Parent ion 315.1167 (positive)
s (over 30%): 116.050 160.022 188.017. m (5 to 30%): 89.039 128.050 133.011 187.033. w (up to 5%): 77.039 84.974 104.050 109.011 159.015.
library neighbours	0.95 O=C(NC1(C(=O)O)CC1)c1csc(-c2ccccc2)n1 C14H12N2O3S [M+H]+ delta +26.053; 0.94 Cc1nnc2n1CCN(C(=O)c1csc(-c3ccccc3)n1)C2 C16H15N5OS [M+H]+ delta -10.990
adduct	[M+H]+
neutral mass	314.1089
formula	C17H18N2O2S
smiles	O=C(c1csc(-c2ccccc2)n1)N1CCOC2CCCC21
name	4-{octahydrocyclopenta[b][1,4]oxazine-4-carbonyl}-2-phenyl-1,3-thiazole
instrument	Bruker timsTOF Pro 2
collision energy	60 eV
ccs	249.1
